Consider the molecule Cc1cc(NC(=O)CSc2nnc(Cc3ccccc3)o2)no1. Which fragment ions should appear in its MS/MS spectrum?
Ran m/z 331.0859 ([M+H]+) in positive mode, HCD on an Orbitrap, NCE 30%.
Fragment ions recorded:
HIGH [> 30 %] | 91.0541 [C7H7+], 99.0551 [C4H7N2O+], 117.0698, 131.0147 [C3H5N3OS+], 133.0760 [C8H9N2+], 139.0501 [C6H7N2O2+], 213.0444 [C7H9N4O2S+]
MID [5–30 %] | 233.0384 [C11H9N2O2S+]
